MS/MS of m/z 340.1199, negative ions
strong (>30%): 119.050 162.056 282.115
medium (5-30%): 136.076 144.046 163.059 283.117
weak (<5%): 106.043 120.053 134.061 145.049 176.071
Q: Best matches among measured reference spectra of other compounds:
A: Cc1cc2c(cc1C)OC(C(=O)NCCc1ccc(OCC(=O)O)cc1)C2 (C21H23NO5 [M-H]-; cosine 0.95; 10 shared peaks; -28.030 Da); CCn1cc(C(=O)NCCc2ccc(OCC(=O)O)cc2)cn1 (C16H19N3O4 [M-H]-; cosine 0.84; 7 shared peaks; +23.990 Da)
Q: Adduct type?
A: [M-H]-
Q: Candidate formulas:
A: C19H19NO5 (+2.5 ppm), C7H19F4N7O2S (+4.3 ppm), C12H16FN7O4 (+7.0 ppm); 57 CHNOPSFCl formulas within 10 ppm
Q: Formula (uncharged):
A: C19H19NO5
Q: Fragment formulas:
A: 282.115 C17H16NO3-; 162.056 C9H8NO2-; 144.046 C9H6NO-; 136.076 C8H10NO-; 119.050 C8H7O-
Q: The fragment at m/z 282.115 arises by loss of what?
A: C2H2O2
Q: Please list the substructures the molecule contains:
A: carboxylic acid, amide, benzene ring
Q: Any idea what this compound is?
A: 2-(4-{2-[(2,3-dihydro-1-benzofuran-2-yl)formamido]ethyl}phenoxy)acetic acid
Q: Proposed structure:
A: O=C(O)COc1ccc(CCNC(=O)C2Cc3ccccc3O2)cc1
Q: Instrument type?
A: Bruker timsTOF Pro 2
Q: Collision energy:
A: 40 eV
Q: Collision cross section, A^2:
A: 178.1
